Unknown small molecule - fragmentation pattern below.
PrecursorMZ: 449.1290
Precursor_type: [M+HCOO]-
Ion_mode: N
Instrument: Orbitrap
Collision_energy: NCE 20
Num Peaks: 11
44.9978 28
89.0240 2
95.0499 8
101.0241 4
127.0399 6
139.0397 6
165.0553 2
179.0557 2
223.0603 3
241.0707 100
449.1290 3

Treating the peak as [M+HCOO]- leaves a neutral of 449.1290 - 44.9982 = 404.1308 Da.
5 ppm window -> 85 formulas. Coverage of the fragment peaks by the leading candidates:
C16H19F3N4O5 +0.1 ppm, 100%
C14H16N10O5 +0.7 ppm, 100%
C18H25FO7S +0.7 ppm, 100%
C14H24N6O4S2 +1.9 ppm, 100%
C17H24O11 -2.6 ppm, 100%
Candidate C17H24O11 preferred (-2.6 ppm, RDBE 6); candidates such as C14H16N10O5 achieve the same coverage only with more heteroatom kinds.
So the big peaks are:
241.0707 C11H13O6-, loss of C7H12O7
139.0397 C7H7O3-, loss of C11H18O10
127.0399 C6H7O3-, loss of C12H18O10
95.0499 C6H7O-, loss of C12H18O12
44.9978 CHO2-, loss of C17H24O11
Each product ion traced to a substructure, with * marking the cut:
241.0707 *OC1OC=C(C(=O)OC)C2(O)C(=O)CC(C)C12
Output: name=Hastatoside; formula=C17H24O11; smiles=COC(=O)C1=COC(OC2OC(CO)C(O)C(O)C2O)C2C(C)CC(=O)C12O
Natural-product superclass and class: Terpenoids > Monoterpenoids > Iridoids monoterpenoids
